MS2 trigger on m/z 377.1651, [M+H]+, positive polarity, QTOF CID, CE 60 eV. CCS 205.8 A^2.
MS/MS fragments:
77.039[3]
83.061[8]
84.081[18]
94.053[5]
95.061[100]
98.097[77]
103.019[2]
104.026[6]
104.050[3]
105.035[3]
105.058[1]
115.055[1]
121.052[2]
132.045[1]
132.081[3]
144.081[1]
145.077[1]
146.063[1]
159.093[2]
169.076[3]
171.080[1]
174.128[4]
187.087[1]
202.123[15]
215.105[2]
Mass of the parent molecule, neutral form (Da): 376.1569. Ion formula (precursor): C18H25N4O3S+. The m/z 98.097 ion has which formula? C6H12N+. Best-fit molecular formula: C18H24N4O3S. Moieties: amide; sulfonamide; benzene ring; piperidine; pyrazole. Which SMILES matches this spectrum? Cc1n[nH]cc1CNC(=O)c1ccc(S(=O)(=O)N2CCC(C)CC2)cc1.
